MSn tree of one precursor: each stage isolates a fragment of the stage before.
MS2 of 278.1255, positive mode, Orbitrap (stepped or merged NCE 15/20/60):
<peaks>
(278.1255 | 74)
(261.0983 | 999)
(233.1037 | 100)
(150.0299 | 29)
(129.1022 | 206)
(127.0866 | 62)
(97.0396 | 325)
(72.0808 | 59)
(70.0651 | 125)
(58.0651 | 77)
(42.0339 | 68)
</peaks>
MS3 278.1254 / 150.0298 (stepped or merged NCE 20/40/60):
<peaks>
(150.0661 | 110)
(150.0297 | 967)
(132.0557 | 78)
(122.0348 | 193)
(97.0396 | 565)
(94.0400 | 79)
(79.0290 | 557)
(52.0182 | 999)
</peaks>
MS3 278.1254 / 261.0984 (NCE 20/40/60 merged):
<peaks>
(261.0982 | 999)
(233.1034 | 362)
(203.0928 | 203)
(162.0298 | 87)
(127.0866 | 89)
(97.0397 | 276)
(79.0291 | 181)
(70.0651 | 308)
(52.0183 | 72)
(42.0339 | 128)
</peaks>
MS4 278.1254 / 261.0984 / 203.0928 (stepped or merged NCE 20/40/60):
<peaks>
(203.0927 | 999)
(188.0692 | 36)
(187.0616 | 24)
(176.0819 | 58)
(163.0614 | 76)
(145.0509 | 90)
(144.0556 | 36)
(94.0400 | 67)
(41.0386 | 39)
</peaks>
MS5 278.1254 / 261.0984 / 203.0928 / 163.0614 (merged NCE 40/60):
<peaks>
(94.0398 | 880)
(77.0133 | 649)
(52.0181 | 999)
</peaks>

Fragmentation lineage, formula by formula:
C12H16N5O3+, minus C6H12N2O gives C6H4N3O2+
C12H16N5O3+, minus H3N gives C12H13N4O3+, minus C2H2O2 gives C10H11N4O+, minus C3H4 gives C7H7N4O+
- Name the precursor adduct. [M+H]+
- What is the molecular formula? C12H15N5O3
- Structure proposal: CC1CN(C(=O)c2nccnc2C(N)=O)CC(=O)N1C
